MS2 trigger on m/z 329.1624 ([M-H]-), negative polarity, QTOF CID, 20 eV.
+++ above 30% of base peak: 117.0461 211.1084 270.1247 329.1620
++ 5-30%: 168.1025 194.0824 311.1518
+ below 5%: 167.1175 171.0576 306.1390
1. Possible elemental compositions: C17H22N4O3 (+1.5 ppm), C14H28F2O4S (+6.2 ppm), C12H28F2N4S2 (-8.1 ppm), C13H18N10O (+9.6 ppm); 39 CHNOPSFCl formulas within 10 ppm
2. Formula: C17H22N4O3
3. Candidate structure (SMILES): CC(C(=O)Nc1ccccc1C#N)N1CCCC(O)(CC(N)=O)C1
